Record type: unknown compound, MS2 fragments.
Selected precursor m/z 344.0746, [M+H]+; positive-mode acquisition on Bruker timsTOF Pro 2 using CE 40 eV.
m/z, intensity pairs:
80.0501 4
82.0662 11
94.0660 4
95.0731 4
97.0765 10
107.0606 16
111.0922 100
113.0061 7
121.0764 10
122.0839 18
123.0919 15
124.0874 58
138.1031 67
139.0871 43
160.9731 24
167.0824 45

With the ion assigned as [M+H]+, the free molecule has mass 344.0746 - 1.0073 = 343.0673.
Note: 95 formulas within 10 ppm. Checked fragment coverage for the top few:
C8H12F3N7O3S -0.3 ppm, 100%
C10H18FN3O5S2 +0.4 ppm, 100%
C12H17Cl2F2N3O2 +2.1 ppm, 100%
C13H17N3O4S2 +3.7 ppm, 100%
Result: C13H17N3O4S2 (+3.7 ppm, RDBE 7). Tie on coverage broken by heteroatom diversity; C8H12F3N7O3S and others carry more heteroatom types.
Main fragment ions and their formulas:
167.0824 C8H11N2O2+, loss of C5H7NO2S2
160.9731 C5H5O2S2+, loss of C8H13N3O2
139.0871 C7H11N2O+, loss of C6H7NO3S2
138.1031 C7H12N3+, loss of C6H6O4S2
124.0874 C6H10N3+, loss of C7H8O4S2
123.0919 C7H11N2+, loss of C6H7NO4S2
122.0839 C7H10N2+, loss of C6H8NO4S2
111.0922 C6H11N2+, loss of C7H7NO4S2
107.0606 C6H7N2+, loss of C7H11NO4S2
The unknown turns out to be 2-(3-methylthiophene-2-sulfonamido)-2-(1,3,5-trimethyl-1H-pyrazol-4-yl)acetic acid; its formula is C13H17N3O4S2 and its SMILES is Cc1ccsc1S(=O)(=O)NC(C(=O)O)c1c(C)nn(C)c1C.
